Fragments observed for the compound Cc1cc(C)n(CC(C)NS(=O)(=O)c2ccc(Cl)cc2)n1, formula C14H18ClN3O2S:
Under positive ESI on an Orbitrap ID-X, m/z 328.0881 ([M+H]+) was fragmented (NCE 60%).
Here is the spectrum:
Major: 139.0057 129.0100 97.0759 [C5H9N2+]. Moderate: 174.9616 [C6H4ClO2S+] 137.1073 [C8H13N2+] 136.0869 [C7H10N3+] 109.0759 [C6H9N2+]. Minor: 202.0975 111.0439 110.9997 [C6H4Cl+] 95.0602 [C5H7N2+] 93.0333.
